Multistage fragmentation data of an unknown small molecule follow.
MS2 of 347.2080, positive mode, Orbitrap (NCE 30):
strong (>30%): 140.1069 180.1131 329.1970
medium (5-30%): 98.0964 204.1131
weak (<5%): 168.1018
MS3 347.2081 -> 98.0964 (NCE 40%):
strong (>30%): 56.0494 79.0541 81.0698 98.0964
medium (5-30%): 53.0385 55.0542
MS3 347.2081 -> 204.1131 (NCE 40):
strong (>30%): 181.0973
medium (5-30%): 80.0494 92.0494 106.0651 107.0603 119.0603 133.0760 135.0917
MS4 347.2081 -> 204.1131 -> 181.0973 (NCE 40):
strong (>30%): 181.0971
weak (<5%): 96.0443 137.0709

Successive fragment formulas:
C18H27N4O3+ -(C12H15N3O3)-> C6H12N+
C18H27N4O3+ -(C7H13NO2)-> C11H14N3O+
Question: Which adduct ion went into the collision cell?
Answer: [M+H]+
Question: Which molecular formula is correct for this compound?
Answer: C18H26N4O3
Question: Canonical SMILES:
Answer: CC(=O)NC1(C(=O)Nc2ccc(N3CCOCC3)cn2)CCCCC1
